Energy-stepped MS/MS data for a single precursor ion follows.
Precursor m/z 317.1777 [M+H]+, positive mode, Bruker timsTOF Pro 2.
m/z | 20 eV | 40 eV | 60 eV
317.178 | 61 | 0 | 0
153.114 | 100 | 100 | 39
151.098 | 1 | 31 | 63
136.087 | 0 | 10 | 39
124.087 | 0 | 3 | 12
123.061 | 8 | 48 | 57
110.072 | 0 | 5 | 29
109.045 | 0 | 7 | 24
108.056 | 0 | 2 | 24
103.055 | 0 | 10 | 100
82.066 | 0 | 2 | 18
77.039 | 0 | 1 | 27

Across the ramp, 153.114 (C7H13N4+) is the base peak at the low end and 103.055 (C8H7+) at the high end.
What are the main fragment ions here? 153.114 C7H13N4+, 151.098 C7H11N4+, 136.087 C7H10N3+, 124.087 C6H10N3+, 123.061 C8H8F+, 110.072 C5H8N3+, 109.045 C7H6F+, 108.056 C5H6N3+. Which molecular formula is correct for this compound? C17H21FN4O. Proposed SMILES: CC(CC(=O)N1CCC(c2nnc[nH]2)CC1)c1ccccc1F.
